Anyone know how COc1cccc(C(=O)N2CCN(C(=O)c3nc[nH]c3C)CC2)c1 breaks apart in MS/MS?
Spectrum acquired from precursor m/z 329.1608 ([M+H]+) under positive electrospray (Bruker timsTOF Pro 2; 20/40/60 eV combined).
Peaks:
77.039 (230) C6H5+
92.026 (125) C4H2N3+
107.049 (319) C7H7O+
109.040 (491) C5H5N2O+
135.044 (1000) C8H7O2+
221.129 (342) C12H17N2O2+
329.161 (533) C17H21N4O3+
CCS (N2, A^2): 179.8
